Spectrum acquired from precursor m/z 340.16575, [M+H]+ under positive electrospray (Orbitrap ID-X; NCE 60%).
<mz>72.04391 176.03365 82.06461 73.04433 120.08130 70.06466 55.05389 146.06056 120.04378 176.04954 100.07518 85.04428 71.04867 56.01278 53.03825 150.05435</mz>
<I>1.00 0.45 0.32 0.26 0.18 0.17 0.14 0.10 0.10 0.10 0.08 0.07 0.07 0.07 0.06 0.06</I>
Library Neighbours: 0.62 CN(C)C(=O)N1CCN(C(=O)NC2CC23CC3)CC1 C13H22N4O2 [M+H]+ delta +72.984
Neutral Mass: 339.1594
Candidate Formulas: C14H24F3N3OS (-2.2 ppm), C7H21F4N9S (+2.4 ppm), C16H22FN3O4 (-2.8 ppm), C16H28ClF2NS (-4.2 ppm), C14H30ClN3S2 (+4.4 ppm); 23 CHNOPSFCl formulas within 5 ppm
Formula: C16H22FN3O4
Fragments: 176.03365 C9H6NO3+, 82.06461 C5H8N+, 73.04433 C4H6F+, 72.04391 C3H6NO+, 70.06466 C4H8N+
Rdbe: 7
Smiles: C(=O)(Nc1ccc(C(=O)N(C)C)cc1OC)N1CCC(F)(CO)C1
